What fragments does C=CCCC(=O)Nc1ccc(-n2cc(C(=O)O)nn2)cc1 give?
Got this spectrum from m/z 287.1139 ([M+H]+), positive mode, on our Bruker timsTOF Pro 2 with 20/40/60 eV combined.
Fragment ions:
strong (>30%): 131.0605 157.0400 [C9H5N2O+]
medium (5-30%): 104.0495 [C7H6N+] 129.0450 [C8H5N2+] 159.0555 175.0500 185.0347 241.0971
